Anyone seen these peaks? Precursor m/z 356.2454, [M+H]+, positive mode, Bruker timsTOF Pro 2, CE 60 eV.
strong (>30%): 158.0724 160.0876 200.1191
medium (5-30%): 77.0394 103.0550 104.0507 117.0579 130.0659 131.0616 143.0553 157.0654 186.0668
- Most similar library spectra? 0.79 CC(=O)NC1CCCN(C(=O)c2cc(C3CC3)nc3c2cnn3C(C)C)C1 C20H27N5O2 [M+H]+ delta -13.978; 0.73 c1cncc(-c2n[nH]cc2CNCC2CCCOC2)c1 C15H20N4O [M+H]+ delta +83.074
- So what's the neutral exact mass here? 355.2372
- Which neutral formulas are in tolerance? C20H29N5O (+2.6 ppm), C19H34ClN3O (-2.6 ppm), C20H37NS2 (+3.9 ppm), C15H35FN3O3P (-5.3 ppm), C17H33N5OS (-6.9 ppm); 17 CHNOPSFCl formulas within 10 ppm
- Formula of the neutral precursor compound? C20H29N5O
- Fragment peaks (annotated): 200.1191 C12H14N3+; 160.0876 C9H10N3+; 158.0724 C9H8N3+
- Output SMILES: CC(N)C1CCCN(C(=O)c2cc(C3CC3)nc3c2cnn3C(C)C)C1
- Molecule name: 1-{1-[6-cyclopropyl-1-(propan-2-yl)-1H-pyrazolo[3,4-b]pyridine-4-carbonyl]piperidin-3-yl}ethan-1-amine
